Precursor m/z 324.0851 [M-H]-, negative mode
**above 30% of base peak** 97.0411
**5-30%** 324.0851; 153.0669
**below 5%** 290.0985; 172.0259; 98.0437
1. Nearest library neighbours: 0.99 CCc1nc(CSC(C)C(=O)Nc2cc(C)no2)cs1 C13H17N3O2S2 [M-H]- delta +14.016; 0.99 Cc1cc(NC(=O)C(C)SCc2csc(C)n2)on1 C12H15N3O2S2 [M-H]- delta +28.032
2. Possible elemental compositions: C22H15NS (-0.4 ppm), C14H19N3O2S2 (+1.6 ppm), C13H16ClN5O3 (-5.5 ppm), C9H17FN5O5P (-8.5 ppm); 62 CHNOPSFCl formulas within 10 ppm
3. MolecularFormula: C14H19N3O2S2
4. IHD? 7
5. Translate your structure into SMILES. Cc1cc(NC(=O)C(C)SCc2csc(C(C)C)n2)on1
6. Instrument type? Bruker timsTOF Pro 2
7. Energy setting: stepped 20/40/60 eV
8. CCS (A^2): 181.2
